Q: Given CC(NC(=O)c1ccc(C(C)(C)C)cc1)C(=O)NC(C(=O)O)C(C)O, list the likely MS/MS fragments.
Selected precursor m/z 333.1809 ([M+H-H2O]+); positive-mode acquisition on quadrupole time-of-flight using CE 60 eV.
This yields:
77.038 9
79.054 6
90.047 5
91.054 52
93.070 8
103.054 9
105.070 65
115.054 11
117.070 25
118.078 100
130.065 2
131.049 5
131.086 11
133.101 21
146.073 64
161.097 85
